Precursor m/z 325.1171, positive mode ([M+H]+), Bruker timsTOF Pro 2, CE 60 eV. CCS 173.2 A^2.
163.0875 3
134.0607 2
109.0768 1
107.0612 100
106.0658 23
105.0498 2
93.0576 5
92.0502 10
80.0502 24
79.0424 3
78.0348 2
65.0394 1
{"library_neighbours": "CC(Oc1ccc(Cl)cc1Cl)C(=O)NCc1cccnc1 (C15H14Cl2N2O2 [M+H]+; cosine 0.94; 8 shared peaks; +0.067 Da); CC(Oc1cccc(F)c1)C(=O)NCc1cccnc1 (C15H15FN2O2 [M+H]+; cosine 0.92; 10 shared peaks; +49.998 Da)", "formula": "C16H15F3N2O2", "precursor_ion": "C16H16F3N2O2+", "fragments": "93.0576 C6H7N+", "smiles": "CC(Oc1ccccc1C(F)(F)F)C(=O)NCc1cccnc1"}
